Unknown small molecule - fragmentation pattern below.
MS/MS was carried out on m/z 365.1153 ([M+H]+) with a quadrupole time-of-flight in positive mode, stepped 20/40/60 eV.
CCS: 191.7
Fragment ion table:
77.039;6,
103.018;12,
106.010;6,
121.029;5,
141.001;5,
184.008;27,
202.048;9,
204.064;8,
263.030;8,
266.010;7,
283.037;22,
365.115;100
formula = C15H19F3N2O3S
groups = amide; sulfonamide; benzene ring; trifluoromethyl
smiles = O=C(NCC(F)(F)F)c1ccc(S(=O)(=O)NC2CCCCC2)cc1
